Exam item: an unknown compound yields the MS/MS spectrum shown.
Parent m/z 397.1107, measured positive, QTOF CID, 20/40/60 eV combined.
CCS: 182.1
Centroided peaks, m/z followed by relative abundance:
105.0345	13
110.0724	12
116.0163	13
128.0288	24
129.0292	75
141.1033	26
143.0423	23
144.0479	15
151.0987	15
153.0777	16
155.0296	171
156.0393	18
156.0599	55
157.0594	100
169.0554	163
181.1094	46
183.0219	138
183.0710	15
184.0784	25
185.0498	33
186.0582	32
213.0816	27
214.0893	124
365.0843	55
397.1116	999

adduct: [M+H]+
formula: C17H21ClN4O3S
smiles: n1nc(N2CCOCC2)n(CC)c1SCc1ccc(C(=O)OC)c(Cl)c1
